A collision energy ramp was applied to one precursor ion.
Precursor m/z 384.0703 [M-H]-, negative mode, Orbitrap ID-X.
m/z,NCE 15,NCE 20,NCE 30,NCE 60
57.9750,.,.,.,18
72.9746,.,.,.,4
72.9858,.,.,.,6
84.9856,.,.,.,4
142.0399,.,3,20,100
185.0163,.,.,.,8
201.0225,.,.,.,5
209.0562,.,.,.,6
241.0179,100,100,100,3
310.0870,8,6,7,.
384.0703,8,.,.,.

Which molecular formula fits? C16H15N7OS2. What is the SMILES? CC(C)c1nnc(NC(=O)CSc2nnc3c(n2)[nH]c2ccccc23)s1.
